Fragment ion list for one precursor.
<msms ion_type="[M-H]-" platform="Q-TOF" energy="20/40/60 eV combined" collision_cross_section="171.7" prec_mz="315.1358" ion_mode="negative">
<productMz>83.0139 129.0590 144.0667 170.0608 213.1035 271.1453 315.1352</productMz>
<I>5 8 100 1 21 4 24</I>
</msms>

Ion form [M-H]-; neutral M computed as 315.1358 + 1.0073 = 316.1431.
46 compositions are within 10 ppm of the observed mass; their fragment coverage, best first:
C8H22FN6O4P +2.1 ppm, 100%
C17H20N2O4 +2.4 ppm, 100%
C10H17FN8O3 +7.3 ppm, 100%
Tied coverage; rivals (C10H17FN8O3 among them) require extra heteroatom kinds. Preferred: C17H20N2O4, +2.4 ppm, RDBE 9.
Diagnostic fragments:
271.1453 C16H19N2O2-, loss of carbon dioxide (CO2)
213.1035 C13H13N2O-, loss of C4H6O3
144.0667 C6H10NO3-, loss of C11H9NO
129.0590 C9H7N-, loss of C8H12NO4
83.0139 C4H3O2-, loss of C13H16N2O2
Our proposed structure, O=C(O)CC1COCCN1C(=O)CCc1ccc2[nH]ccc2c1, matches the formula C17H20N2O4.
